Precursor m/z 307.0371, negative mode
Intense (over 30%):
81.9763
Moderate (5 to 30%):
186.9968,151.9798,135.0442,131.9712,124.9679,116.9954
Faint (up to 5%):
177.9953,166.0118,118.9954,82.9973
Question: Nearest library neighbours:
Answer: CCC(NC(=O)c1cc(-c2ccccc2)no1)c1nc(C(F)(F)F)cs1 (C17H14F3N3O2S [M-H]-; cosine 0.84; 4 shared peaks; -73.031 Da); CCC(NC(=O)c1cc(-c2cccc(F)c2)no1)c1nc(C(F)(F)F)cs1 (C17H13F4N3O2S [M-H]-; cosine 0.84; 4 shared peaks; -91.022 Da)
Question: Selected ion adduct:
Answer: [M-H]-
Question: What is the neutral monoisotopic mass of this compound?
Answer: 308.0442
Question: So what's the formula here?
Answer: C11H11F3N2O3S
Question: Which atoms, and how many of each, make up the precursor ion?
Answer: C11H10F3N2O3S-
Question: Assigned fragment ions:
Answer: 151.9798 C4HF3NS-; 131.9712 C4F2NS-
Question: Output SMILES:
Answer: OC(=O)C1CC1C(=O)N(C)Cc1nc(C(F)(F)F)cs1
Question: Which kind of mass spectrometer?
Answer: Bruker timsTOF Pro 2
Question: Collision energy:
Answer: 60 eV
Question: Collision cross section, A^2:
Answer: 172.1
